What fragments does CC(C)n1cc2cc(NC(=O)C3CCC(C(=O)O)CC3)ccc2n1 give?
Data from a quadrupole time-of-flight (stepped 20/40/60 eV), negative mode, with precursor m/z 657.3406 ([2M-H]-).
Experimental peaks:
153.056	5 C8H9O3-
174.104	2 C10H12N3-
284.177	5 C17H22N3O-
310.157	33 C18H20N3O2-
328.167	100 C18H22N3O3-
Ion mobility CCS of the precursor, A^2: 271.8
